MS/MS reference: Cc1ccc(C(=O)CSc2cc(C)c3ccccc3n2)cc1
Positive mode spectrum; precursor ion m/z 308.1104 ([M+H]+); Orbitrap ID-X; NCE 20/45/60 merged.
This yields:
- BIG PEAKS (above 30% of base peak): 119.0490 [C8H7O+], 308.1102 [C19H18NOS+]
- MID-SIZE PEAKS (5-30%): 91.0541 [C7H7+], 105.0698 [C8H9+], 142.0651 [C10H8N+], 160.0757, 175.0452 [C10H9NS+], 188.0528 [C11H10NS+]
- SMALL PEAKS (below 5%): 115.0542 [C9H7+], 176.0529 [C10H10NS+], 189.0607 [C11H11NS+], 290.1002 [C19H16NS+]
